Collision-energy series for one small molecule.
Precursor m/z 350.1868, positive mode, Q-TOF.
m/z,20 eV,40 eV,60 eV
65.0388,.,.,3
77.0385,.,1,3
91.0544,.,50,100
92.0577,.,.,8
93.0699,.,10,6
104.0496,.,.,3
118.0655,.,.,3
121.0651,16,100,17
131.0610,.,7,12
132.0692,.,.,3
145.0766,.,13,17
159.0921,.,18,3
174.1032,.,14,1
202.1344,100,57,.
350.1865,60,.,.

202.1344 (C12H16N3+) dominates at low energy and 91.0544 (C7H7+) at high energy.
Anyone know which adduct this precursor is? [M+H]+
For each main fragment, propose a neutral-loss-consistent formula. 202.1344 C12H16N3+; 174.1032 C10H12N3+; 159.0921 C10H11N2+; 145.0766 C9H9N2+; 131.0610 C8H7N2+; 121.0651 C8H9O+; 93.0699 C7H9+; 91.0544 C7H7+
From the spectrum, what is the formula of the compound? C21H23N3O2
Structure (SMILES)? COc1ccccc1CC(=O)N1CCCN(c2ccccc2C#N)CC1
